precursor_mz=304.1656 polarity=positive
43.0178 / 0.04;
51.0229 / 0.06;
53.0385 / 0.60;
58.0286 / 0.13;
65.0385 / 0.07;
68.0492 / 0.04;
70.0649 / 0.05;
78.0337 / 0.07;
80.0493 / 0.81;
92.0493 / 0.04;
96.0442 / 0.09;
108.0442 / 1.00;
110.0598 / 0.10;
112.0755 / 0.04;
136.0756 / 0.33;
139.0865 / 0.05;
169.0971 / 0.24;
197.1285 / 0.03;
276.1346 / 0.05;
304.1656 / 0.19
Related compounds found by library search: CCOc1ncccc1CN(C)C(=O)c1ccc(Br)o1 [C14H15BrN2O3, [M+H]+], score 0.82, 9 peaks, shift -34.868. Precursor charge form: [M+H]+. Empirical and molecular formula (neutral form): C16H21N3O3. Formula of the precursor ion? C16H22N3O3+. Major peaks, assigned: 136.0756 C8H10NO+; 108.0442 C6H6NO+; 80.0493 C5H6N+. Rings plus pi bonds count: 8. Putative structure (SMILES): CCOc1ncccc1CN(C)C(=O)Cc1c(C)noc1C. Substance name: 2-(3,5-DIMETHYL-1,2-OXAZOL-4-YL)-N-[(2-ETHOXYPYRIDIN-3-YL)METHYL]-N-METHYLACETAMIDE. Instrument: Orbitrap ID-X, MSn scans merged into one pseudo-MS2. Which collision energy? stepped or merged NCE 20/30/40/60.
